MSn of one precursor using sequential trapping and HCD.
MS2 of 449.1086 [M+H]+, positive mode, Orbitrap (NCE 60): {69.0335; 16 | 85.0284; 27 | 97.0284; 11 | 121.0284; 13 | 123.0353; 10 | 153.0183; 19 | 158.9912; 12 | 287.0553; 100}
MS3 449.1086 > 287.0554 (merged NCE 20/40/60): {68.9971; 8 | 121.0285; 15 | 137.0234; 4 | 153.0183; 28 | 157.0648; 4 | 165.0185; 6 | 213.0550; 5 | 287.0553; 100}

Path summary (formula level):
C21H21O11+ -(C6H10O5)-> C15H11O6+
So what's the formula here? C21H20O11. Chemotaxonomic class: Phenylpropanoids and polyketides > Flavonoids > Flavonoid glycosides. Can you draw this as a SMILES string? O=c1c(OC2OC(CO)C(O)C(O)C2O)c(-c2ccc(O)cc2)oc2cc(O)cc(O)c12. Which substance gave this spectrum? Astragalin. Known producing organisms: Camellia sinensis, Phaseolus vulgaris, Ginkgo biloba, Humulus lupulus and 533 more.
